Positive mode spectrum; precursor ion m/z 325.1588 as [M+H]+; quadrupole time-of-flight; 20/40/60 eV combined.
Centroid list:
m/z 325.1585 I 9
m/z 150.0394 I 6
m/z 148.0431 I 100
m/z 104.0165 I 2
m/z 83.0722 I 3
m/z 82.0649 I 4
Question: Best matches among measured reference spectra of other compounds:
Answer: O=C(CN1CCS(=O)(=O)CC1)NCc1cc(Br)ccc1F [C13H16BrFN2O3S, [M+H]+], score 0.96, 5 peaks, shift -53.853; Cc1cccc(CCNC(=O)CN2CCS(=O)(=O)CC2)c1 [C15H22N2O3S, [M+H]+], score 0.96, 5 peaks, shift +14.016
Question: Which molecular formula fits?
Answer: C16H24N2O3S
Question: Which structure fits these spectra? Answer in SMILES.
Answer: CCCCc1ccc(NC(=O)CN2CCS(=O)(=O)CC2)cc1
